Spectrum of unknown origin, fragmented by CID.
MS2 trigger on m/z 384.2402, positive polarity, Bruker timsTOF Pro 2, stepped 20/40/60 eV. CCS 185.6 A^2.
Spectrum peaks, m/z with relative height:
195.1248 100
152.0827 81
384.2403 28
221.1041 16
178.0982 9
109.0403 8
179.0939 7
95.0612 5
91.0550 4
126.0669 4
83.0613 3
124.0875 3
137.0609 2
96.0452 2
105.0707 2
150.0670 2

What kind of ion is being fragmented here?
[M+H]+
What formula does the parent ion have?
C21H30N5O2+
Molecular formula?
C21H29N5O2
Degrees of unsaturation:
10
Which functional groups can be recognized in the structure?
methoxy; aniline nitrogen; urea; benzene ring; piperazine; pyrimidine
Write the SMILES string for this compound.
COc1ccnc(N2CCN(C(=O)NCC(C)(C)Cc3ccccc3)CC2)n1
Annotated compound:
N-(2,2-dimethyl-3-phenylpropyl)-4-(4-methoxypyrimidin-2-yl)piperazine-1-carboxamide
